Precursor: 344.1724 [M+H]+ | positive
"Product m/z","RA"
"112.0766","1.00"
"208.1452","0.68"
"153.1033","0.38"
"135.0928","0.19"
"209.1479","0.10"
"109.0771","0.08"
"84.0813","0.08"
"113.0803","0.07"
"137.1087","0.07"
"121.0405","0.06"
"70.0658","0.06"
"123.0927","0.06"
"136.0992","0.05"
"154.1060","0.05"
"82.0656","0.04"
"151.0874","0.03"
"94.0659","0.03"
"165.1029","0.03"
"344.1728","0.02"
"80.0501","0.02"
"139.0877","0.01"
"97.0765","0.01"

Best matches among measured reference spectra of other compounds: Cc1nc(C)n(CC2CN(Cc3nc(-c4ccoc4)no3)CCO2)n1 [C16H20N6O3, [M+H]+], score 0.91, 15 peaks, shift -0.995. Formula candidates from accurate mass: C12H24F3N5OS (-0.7 ppm), C17H21N5O3 (+2.0 ppm), C10H26FN7OS2 (+7.9 ppm), C17H26FNO3S (+9.9 ppm); 42 CHNOPSFCl formulas within 10 ppm. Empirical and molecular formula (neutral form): C17H21N5O3. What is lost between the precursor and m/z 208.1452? C6H4N2O2. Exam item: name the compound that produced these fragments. 2-[(3,5-dimethyl-1H-pyrazol-1-yl)methyl]-4-{[3-(furan-3-yl)-1,2,4-oxadiazol-5-yl]methyl}morpholine. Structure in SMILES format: Cc1cc(C)n(CC2CN(Cc3nc(-c4ccoc4)no3)CCO2)n1. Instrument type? Bruker timsTOF Pro 2. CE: 40 eV. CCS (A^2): 175.8.
